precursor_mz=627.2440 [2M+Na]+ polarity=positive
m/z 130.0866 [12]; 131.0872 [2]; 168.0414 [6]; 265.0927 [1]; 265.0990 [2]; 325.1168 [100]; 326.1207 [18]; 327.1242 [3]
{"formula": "C16H18N2O4", "rdbe": "9", "smiles": "CCC(C)(NC(=O)c1cc(-c2ccccc2)on1)C(=O)OC", "instrument": "Bruker timsTOF Pro 2", "collision_energy": "60 eV", "ccs": "260.5"}
